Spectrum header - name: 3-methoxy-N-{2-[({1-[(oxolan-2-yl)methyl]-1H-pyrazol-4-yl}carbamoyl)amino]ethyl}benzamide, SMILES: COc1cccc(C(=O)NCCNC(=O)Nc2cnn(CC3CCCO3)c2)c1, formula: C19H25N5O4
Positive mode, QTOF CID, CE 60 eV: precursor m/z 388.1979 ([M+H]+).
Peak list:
dominant:
77.0389 107.0500 135.0450
intermediate:
79.0544 84.0560 92.0262 168.1138 178.0867
minor:
67.0549 85.0650 96.0563
Collision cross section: 202.1
